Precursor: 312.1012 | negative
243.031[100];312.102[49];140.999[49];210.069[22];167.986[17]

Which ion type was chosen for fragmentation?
[M-H]-
Anyone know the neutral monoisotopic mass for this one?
313.1081
Best-fit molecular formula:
C15H20ClNO4
Product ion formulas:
243.031 C10H10ClNO4-, 210.069 C11H13ClNO-, 167.986 C7H3ClNO2-
Structure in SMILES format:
O=C(COCCO)Nc1ccc(OC2CCCC2)c(Cl)c1
Substance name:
N-[3-chloro-4-(cyclopentyloxy)phenyl]-2-(2-hydroxyethoxy)acetamide
Instrument:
Bruker timsTOF Pro 2
Energy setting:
20 eV
Collision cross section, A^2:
178.5
